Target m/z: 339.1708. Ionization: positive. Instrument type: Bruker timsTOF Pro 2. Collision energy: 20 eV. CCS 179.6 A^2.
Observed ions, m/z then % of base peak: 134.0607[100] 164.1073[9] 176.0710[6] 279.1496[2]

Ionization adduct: [M+H]+. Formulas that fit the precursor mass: C20H22N2O3 (+1.4 ppm), C15H28FO5P (-6.8 ppm), C10H23ClF4N6 (+7.8 ppm), C15H28F2N2S2 (-7.9 ppm), C8H19F5N8O (+9.8 ppm); 45 CHNOPSFCl formulas within 10 ppm. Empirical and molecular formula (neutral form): C20H22N2O3. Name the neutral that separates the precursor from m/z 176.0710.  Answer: C10H13NO. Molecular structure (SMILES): CCC1CN(C(=O)Cc2ccccc2NC(C)=O)c2ccccc2O1.
